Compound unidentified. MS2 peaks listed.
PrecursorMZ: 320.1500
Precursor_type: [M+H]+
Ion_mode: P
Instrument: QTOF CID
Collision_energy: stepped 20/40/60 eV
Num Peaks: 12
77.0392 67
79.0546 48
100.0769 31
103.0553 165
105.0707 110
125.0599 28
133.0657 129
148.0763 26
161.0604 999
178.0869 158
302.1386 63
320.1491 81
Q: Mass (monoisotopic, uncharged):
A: 319.1420
Q: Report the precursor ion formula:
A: C17H22NO5+
Q: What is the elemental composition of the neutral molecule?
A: C17H21NO5
Q: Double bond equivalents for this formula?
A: 8
Q: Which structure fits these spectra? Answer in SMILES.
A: O=C(O)CC1(NC(=O)c2ccc3c(c2)CCOC3)CCOCC1
